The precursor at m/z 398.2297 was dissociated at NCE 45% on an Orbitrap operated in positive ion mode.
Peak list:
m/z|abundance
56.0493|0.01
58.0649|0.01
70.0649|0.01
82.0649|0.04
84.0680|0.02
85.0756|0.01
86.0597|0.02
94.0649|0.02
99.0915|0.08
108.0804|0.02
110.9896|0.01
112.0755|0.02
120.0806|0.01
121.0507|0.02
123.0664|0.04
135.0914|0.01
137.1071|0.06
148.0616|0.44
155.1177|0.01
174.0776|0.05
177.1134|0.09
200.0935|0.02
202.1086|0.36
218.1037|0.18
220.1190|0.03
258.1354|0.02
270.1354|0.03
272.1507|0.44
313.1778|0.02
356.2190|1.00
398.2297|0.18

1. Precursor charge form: [M+H]+
2. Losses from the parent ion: C2H2O (ketene) to 356.2190
3. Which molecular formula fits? C20H27N7O2
4. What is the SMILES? C1CN(c2ccc3nncn3n2)CCC1OCC#CCN1CCN(C(C)=O)CC1
